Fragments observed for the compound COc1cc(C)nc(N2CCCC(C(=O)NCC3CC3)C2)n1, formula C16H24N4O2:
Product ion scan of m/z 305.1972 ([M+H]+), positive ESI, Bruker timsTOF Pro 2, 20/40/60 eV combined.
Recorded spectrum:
#mz | relative abundance | label
123.0558 | 9 | C6H7N2O+
141.0667 | 7 | 
152.0828 | 8 | C7H10N3O+
164.0820 | 2 | C8H10N3O+
166.0983 | 4 | C8H12N3O+
178.0982 | 17 | C9H12N3O+
206.1297 | 40 | C11H16N3O+
216.1139 | 3 | C12H14N3O+
234.1247 | 19 | C12H16N3O2+
305.1991 | 100 | C16H25N4O2+
